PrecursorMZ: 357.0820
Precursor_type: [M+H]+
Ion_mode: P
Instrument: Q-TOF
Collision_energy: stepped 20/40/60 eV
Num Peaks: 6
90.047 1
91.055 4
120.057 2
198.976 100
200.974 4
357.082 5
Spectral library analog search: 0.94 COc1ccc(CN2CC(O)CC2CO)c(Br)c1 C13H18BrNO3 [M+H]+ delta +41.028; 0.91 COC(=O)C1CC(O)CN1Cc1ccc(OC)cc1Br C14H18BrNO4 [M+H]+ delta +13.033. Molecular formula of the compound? C15H21BrN2O3. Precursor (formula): C15H22BrN2O3+. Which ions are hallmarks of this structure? 91.055 = benzyl/tropylium. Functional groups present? amide, methoxy, tertiary amine, benzene ring, pyrrolidine, aryl bromide. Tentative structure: COCC1(C(N)=O)CCCN1Cc1ccc(OC)cc1Br.
